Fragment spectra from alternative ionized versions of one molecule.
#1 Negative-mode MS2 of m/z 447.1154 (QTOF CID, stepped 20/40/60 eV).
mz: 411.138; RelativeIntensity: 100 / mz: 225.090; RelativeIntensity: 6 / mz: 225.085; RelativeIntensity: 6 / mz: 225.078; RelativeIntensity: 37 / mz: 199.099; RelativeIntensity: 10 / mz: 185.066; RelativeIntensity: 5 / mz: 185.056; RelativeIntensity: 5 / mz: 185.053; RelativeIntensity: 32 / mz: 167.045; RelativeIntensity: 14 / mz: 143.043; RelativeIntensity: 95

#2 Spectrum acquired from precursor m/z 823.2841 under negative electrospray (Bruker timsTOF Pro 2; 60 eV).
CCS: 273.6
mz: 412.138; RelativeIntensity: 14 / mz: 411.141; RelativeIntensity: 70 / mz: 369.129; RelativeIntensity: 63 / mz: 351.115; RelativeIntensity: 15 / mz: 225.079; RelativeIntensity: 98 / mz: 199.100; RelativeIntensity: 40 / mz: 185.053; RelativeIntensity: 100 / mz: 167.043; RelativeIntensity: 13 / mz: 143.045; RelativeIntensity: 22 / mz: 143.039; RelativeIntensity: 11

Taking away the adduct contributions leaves 412.1460 from 447.1154 as [M+Cl]-; 412.1457 from 823.2841 as [2M-H]-.
Q: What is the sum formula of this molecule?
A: C20H18F2N6O2
Q: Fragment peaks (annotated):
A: from the [M+Cl]- precursor, 411.138 C20H17F2N6O2-; 225.085 C11H11F2N2O-; 225.078 C12H9N4O-; 199.099 C11H11N4-; 143.043 C6H5F2N2-
Q: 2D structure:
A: CC(=O)Nc1cc(F)c(F)cc1NC(=O)CCc1c(C)nc2c(C#N)cnn2c1C
